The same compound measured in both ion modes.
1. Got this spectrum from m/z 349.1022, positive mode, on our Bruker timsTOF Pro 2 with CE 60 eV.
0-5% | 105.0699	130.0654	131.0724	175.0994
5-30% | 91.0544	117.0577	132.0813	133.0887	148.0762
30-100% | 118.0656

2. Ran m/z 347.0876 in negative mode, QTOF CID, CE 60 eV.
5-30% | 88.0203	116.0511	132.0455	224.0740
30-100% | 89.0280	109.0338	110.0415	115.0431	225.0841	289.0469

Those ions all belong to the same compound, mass 348.0949 from 349.1022 as [M+H]+; 348.0949 from 347.0876 as [M-H]-.
- Elemental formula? C17H17FN2O3S
- Which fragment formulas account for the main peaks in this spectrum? from the [M-H]- precursor, 289.0469 C14H10FN2O2S-; 132.0455 C8H6NO-; 116.0511 C8H6N-; 115.0431 C8H5N-; 110.0415 C6H5FN-
- Which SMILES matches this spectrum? c12ccc(S(=O)(=O)Nc3cccc(F)c3)cc1CC(C)N2C(C)=O
